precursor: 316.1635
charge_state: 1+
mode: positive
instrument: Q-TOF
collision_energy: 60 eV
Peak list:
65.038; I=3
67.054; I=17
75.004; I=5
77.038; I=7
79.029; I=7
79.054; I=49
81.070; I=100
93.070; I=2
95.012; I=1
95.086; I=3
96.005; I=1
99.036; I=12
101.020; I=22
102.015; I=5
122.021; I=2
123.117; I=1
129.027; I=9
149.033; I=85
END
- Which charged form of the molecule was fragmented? [M+H-H2O]+
- Elemental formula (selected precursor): C15H21F3N3O+
- Give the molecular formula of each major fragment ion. 149.033 C5H4F3N2+, 99.036 C4H4FN2+, 81.070 C6H9+, 79.054 C6H7+, 67.054 C5H7+
- Name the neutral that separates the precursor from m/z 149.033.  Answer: C10H17NO
- Molecular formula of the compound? C15H22F3N3O2
- Sum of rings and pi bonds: 5
- Report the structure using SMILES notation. CC(O)(CNC(=O)Cn1ccc(C(F)(F)F)n1)C1CCCCC1
